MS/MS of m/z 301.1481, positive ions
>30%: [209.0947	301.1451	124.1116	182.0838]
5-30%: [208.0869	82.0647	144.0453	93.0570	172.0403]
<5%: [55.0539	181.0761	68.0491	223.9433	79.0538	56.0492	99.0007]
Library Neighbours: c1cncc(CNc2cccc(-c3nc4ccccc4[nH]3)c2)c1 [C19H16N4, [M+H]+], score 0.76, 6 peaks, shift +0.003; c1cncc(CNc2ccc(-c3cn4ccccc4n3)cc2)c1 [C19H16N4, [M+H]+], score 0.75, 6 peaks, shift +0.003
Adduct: [M+H]+
Formula: C16H20N4S
Fragments: 124.1116 C8H14N+, 93.0570 C6H7N+, 82.0647 C5H8N+
Smiles: CC1CC(Nc2nc(-c3ccccc3)ns2)CN1C1CC1
Instrument: Orbitrap ID-X
Collision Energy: NCE 20/45/60 merged
